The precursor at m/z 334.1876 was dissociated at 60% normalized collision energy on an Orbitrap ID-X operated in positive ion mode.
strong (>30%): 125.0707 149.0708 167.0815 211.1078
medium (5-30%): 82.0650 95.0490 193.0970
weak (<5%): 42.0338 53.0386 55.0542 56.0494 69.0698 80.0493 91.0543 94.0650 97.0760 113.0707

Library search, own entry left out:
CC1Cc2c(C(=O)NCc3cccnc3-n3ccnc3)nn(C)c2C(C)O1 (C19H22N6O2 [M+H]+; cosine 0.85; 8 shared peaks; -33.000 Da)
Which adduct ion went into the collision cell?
[M+H]+
What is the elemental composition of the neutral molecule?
C16H23N5O3
Major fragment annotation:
193.0970 C10H13N2O2+, 167.0815 C8H11N2O2+, 149.0708 C8H9N2O+, 125.0707 C6H9N2O+, 95.0490 C6H7O+, 94.0650 C6H8N+, 82.0650 C5H8N+, 80.0493 C5H6N+
Propose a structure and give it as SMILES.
C1(C)=NNC(=O)C1CCNC(=O)c1nn(C)c2c1CC(C)OC2C
